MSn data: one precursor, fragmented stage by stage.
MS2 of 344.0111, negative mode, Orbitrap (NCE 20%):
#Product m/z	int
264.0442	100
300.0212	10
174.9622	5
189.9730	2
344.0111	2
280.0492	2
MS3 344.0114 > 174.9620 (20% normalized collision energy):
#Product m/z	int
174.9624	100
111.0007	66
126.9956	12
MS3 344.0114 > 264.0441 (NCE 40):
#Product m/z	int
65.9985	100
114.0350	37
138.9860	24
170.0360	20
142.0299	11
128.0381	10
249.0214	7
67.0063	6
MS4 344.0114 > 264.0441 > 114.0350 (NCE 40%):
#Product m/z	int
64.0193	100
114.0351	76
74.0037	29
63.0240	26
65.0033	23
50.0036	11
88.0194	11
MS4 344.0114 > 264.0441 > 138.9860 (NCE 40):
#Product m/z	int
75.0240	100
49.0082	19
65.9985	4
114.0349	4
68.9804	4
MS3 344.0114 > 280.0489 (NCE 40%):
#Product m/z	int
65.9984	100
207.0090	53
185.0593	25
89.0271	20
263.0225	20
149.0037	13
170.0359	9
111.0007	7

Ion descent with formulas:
C12H11ClN3O5S- -(C6H7N3O3)-> C6H4ClO2S-
C12H11ClN3O5S- -(CHClO2)-> C11H10N3O3S- -(C5H7N3O)-> C6H3O2S-
Question: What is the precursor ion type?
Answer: [M-H]-
Question: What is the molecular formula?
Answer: C12H12ClN3O5S
Question: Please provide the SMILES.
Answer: COc1cc(NS(=O)(=O)c2ccc(C(=O)O)c(Cl)c2)nn1C
Question: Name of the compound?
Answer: 2-chloro-4-[(5-methoxy-1-methyl-1H-pyrazol-3-yl)sulfamoyl]benzoic acid
